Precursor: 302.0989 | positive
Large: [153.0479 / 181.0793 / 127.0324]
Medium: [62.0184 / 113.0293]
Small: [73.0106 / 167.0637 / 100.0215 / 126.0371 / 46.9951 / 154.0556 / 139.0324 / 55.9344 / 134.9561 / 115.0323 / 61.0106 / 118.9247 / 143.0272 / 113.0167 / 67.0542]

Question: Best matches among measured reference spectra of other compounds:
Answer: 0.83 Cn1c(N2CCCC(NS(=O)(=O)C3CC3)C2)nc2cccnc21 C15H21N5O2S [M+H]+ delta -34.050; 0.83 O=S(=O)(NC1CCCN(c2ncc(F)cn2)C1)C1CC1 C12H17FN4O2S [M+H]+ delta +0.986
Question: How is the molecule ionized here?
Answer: [M+H]+
Question: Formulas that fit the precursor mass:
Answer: C12H19N3O2S2 (-0.8 ppm), C10H13F2N7S (-1.7 ppm), C9H20FN3O3S2 (-4.6 ppm); 25 CHNOPSFCl formulas within 5 ppm
Question: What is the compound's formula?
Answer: C12H19N3O2S2
Question: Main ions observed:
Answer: 181.0793 C9H13N2S+; 167.0637 C8H11N2S+; 153.0479 C7H9N2S+; 127.0324 C5H7N2S+; 126.0371 C6H8NS+; 113.0293 C5H7NS+; 100.0215 C4H6NS+; 62.0184 C2H6S+
Question: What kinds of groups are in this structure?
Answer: sulfonamide, piperidine, thiazole
Question: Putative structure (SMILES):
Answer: Cc1cnc(N2CCCC(NS(=O)(=O)C3CC3)C2)s1
Question: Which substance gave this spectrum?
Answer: N-[1-(5-methyl-1,3-thiazol-2-yl)piperidin-3-yl]cyclopropanesulfonamide
Question: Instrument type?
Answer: Orbitrap ID-X
Question: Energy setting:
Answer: NCE 60%
